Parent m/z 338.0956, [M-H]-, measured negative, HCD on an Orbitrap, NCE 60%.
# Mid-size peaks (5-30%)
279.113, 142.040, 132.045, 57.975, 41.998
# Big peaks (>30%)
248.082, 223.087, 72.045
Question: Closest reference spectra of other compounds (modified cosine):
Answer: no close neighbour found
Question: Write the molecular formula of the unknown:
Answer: C18H17N3O2S
Question: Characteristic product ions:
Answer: 41.998 = cyanate
Question: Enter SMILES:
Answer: CCC(=O)NC(=S)Nc1ccc(-c2nc3cc(C)ccc3o2)cc1
